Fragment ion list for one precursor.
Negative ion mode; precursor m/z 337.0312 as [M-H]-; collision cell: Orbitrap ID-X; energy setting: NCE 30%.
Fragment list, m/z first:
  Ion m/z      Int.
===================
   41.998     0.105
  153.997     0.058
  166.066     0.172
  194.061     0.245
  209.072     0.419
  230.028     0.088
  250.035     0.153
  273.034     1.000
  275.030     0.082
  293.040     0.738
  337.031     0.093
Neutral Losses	CO2 (carbon dioxide) to 293.040
Formula	C14H11FN2O5S
Smiles	c1cc(S(=O)(=O)Nc2ccccc2C(N)=O)c(F)cc1C(=O)O
